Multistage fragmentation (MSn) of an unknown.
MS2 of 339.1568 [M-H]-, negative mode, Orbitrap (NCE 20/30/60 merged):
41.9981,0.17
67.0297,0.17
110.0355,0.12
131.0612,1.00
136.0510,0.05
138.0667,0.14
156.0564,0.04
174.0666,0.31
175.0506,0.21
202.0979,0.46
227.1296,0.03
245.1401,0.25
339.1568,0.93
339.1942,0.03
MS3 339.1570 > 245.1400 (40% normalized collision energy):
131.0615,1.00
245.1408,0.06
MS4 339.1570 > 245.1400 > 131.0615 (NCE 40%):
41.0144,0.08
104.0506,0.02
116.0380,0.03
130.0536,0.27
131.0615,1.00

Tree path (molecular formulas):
C17H19N6O2- -(C4H2N2O)-> C13H17N4O- -(C5H10N2O)-> C8H7N2-
{"formula": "C17H20N6O2", "smiles": "c12cn[nH]c1c(C(=O)N(CC)CCNC(=O)c1ccn[nH]1)cc(C)c2"}
